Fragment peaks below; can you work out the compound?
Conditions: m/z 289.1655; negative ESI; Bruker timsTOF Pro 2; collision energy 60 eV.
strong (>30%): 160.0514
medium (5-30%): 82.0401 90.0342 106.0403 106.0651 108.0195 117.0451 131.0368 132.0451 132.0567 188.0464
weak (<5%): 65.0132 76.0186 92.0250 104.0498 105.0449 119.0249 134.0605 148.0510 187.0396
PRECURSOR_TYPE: [M-H]-. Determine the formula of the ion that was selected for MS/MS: C15H21N4O2-. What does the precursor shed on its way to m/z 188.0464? C6H15N. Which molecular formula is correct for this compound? C15H22N4O2. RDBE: 7. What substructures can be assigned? amide, pyrazole, pyrimidine. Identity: 2-{5-methyl-7-oxo-4H,7H-pyrazolo[1,5-a]pyrimidin-6-yl}-N-(3-methylpentan-3-yl)acetamide. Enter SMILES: n12nccc1[nH]c(C)c(CC(=O)NC(C)(CC)CC)c2=O.
